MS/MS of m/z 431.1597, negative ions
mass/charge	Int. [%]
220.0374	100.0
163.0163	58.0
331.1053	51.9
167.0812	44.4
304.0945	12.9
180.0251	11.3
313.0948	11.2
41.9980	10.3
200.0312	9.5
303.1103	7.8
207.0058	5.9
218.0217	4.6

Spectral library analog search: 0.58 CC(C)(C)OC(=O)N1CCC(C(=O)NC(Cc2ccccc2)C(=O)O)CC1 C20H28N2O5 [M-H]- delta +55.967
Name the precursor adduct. [M-H]-
Possible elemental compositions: C16H23F3N8OS (+0.5 ppm), C20H24F4N2O4 (-0.6 ppm), C23H23F3N2O3 (+2.1 ppm), C15H22F2N8O5 (-2.7 ppm), C25H30ClFOS (-4.7 ppm); 95 CHNOPSFCl formulas within 5 ppm
Determine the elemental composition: C20H24F4N2O4
Which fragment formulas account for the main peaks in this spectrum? 41.9980 CNO-
Loss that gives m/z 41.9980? C19H23F4NO3
Motif-indicating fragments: 41.9980 = cyanate
Annotation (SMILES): CC(C)(C)OC(=O)N1CCC(C(=O)NCC(=O)c2ccc(F)c(C(F)(F)F)c2)CC1
Instrument: Orbitrap ID-X
Collision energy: 45% (normalized)
